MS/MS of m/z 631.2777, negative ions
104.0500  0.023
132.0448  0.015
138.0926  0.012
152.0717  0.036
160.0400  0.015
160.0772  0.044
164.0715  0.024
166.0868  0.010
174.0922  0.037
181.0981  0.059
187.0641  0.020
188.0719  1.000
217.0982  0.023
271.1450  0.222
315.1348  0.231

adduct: [2M-H]-
neutral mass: 316.1423
formula: C17H20N2O4
precursor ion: C34H39N4O8-
fragments: 315.1348 C17H19N2O4-; 271.1450 C16H19N2O2-; 188.0719 C11H10NO2-; 181.0981 C9H13N2O2-; 174.0922 C11H12NO-; 160.0772 C10H10NO-; 152.0717 C8H10NO2-
smiles: O=C(O)c1cccc(CNC(=O)C2CC(=O)N(CC3CC3)C2)c1
instrument: Bruker timsTOF Pro 2
collision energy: 60 eV
ccs: 250.0
